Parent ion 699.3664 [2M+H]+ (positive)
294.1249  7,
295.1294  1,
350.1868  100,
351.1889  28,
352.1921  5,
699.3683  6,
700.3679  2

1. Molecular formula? C21H23N3O2
2. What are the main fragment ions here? 350.1868 C21H24N3O2+; 294.1249 C17H16N3O2+
3. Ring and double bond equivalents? 12
4. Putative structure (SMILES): CC(C)(C)NC(=O)c1cccc(CNC(=O)c2ccc3[nH]ccc3c2)c1
5. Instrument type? Bruker timsTOF Pro 2
6. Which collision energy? 20 eV
7. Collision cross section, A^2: 272.5
